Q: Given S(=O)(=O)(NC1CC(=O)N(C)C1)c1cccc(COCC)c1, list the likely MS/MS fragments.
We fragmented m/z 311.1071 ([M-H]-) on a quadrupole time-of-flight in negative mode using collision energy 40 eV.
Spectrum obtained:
(78.972) 24 / (79.981) 65 / (104.050) 27 / (106.066) 186 / (120.045) 21 / (135.082) 62 / (150.092) 497 / (151.076) 23 / (169.020) 123 / (170.027) 33 / (199.043) 208 / (214.055) 999
